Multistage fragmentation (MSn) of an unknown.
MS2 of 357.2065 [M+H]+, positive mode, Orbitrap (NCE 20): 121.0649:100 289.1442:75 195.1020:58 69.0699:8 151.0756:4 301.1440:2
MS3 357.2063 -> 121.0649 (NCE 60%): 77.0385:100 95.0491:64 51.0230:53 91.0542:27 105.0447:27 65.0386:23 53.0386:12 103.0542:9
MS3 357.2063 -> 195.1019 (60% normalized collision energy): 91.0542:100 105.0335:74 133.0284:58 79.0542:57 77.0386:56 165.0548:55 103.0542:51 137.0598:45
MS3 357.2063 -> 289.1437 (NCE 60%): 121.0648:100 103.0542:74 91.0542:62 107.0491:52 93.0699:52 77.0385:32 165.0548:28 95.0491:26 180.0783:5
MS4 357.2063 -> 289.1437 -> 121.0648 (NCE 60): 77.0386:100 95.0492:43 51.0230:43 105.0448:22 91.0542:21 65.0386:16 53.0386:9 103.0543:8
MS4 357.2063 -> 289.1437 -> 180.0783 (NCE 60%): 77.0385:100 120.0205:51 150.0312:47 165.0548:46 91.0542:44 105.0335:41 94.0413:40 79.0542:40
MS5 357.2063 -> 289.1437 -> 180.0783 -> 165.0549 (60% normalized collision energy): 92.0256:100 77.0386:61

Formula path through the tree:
C22H29O4+ -(C14H20O3)-> C8H9O+
C22H29O4+ -(C11H14O)-> C11H15O3+
C22H29O4+ -(C5H8)-> C17H21O4+ -(C9H12O3)-> C8H9O+
C22H29O4+ -(C5H8)-> C17H21O4+ -(C7H9O)-> C10H12O3+ -(CH3)-> C9H9O3+
Question: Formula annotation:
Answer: C22H28O4
Question: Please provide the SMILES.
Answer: COc1cc(CCc2ccc(OCC=C(C)C)cc2)cc(OC)c1OC
